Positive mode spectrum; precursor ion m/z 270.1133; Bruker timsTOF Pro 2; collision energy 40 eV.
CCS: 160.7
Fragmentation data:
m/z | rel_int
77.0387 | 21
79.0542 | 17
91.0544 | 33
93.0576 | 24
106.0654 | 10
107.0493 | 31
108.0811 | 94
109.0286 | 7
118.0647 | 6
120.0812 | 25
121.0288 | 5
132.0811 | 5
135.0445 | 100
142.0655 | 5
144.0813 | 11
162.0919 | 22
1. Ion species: [M+H]+
2. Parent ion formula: C16H16NO3+
3. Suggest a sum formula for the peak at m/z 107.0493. C7H7O+
4. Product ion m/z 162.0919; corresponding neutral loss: C6H4O2
5. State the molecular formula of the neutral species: C16H15NO3
6. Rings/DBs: 10
7. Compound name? N-(3-methylphenyl)-2,3-dihydro-1,4-benzodioxine-2-carboxamide
8. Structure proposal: Cc1cccc(NC(=O)C2COc3ccccc3O2)c1
